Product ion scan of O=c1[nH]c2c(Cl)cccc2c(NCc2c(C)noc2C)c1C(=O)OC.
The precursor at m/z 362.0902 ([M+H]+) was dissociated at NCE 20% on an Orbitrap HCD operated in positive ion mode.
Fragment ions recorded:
68.0491[0.07]
110.0596[0.83]
221.0111[0.04]
233.0113[0.05]
239.0216[0.22]
251.0216[0.23]
253.0372[0.61]
261.0423[0.02]
289.0376[0.13]
302.0688[0.03]
330.0638[1.00]
362.0901[0.13]
